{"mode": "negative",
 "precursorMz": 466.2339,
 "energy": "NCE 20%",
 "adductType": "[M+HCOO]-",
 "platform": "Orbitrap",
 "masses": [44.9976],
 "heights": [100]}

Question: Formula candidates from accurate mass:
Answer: C25H31N3O3 (-2.0 ppm), C19H36ClF4NO2 (-3.3 ppm), C18H36N3O6P (+3.6 ppm), C21H27N9O (+4.4 ppm); 35 CHNOPSFCl formulas within 5 ppm
Question: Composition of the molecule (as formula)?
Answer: C25H31N3O3
Question: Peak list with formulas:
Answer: 44.9976 CHO2-
Question: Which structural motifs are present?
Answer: alcohol, carbamate, benzene ring, piperidine, imidazole
Question: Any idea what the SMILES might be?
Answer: CC(C)(C)OC(=O)N1CCC(C(CO)n2c(-c3ccccc3)nc3ccccc32)CC1
